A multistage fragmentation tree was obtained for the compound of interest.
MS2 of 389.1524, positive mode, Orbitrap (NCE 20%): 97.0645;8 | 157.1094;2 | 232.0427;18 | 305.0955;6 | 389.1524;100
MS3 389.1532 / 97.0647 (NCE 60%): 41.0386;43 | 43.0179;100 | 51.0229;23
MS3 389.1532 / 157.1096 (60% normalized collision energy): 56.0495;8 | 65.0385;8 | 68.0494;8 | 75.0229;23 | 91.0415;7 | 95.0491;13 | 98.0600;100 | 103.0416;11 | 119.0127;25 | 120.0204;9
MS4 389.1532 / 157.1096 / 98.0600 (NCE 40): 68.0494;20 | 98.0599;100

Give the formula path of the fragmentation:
C20H25N2O4S+, minus C14H16N2O3S gives C6H9O+
C20H25N2O4S+, minus C12H10NO2S gives C8H15NO2+, minus C3H7O gives C5H8NO+
Question: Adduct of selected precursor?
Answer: [M+H]+
Question: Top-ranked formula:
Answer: C20H24N2O4S
Question: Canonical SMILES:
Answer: COC(=O)c1ccc(-c2nc(CN3CCOC(C4CCCO4)C3)cs2)cc1
